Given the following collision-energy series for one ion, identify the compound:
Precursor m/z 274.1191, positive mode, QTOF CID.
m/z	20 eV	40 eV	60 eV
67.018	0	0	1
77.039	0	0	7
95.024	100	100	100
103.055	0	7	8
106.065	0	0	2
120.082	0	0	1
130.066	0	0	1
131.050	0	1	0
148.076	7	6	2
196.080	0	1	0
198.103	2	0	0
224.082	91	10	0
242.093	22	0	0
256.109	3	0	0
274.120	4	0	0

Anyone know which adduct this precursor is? [M+H]+
Major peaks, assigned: 242.093 C13H12N3O2+, 224.082 C13H10N3O+, 95.024 C4H3N2O+
Formula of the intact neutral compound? C14H15N3O3
What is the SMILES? c1ccc(NC(=O)c2cc[nH]n2)cc1CCC(=O)OC
